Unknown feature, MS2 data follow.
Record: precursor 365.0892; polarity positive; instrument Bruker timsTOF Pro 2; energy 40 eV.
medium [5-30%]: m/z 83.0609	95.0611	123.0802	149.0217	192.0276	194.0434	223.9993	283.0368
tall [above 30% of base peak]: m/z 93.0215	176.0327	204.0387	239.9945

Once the [M+H]+ adduct is accounted for, M = 365.0892 - 1.0073 = 364.0819 Da.
Of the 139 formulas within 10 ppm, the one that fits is C13H15F3N4O3S (+0.6 ppm, RDBE 7).
Given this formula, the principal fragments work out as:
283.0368 C9H10F3N2O3S+, loss of C4H6N2
239.9945 C7H5F3NO3S+, loss of C6H11N3
223.9993 C7H5F3NO2S+, loss of C6H11N3O
176.0327 C7H5F3NO+, loss of C6H11N3O2S
83.0609 C4H7N2+, loss of C9H9F3N2O3S
These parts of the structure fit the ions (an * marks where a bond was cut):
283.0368 *CCNS(=O)(=O)c1ccc(OCC(F)(F)F)nc1
239.9945 *S(=O)(=O)c1ccc(OCC(F)(F)F)nc1
176.0327 *c1ccc(OCC(F)(F)F)nc1
83.0609 *n1cc(C)cn1
Candidate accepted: Cc1cnn(CCNS(=O)(=O)c2ccc(OCC(F)(F)F)nc2)c1, C13H15F3N4O3S.
